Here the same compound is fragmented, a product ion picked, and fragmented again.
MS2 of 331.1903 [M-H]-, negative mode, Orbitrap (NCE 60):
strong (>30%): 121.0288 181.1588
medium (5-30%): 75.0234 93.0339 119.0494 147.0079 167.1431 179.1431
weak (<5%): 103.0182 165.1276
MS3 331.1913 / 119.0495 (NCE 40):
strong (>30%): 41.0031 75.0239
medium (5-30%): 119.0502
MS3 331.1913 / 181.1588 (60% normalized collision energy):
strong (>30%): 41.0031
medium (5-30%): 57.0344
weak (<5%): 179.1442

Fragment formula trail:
C20H27O4-, minus C12H20O3 gives C8H7O-
C20H27O4-, minus C8H6O3 gives C12H21O-
State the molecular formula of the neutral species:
C20H28O4
Proposed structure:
CCCCC1CCC(C(C)OC(=O)c2ccccc2C(=O)O)CC1
Any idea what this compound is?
2-{[1-(4-butylcyclohexyl)ethoxy]carbonyl}benzoic acid
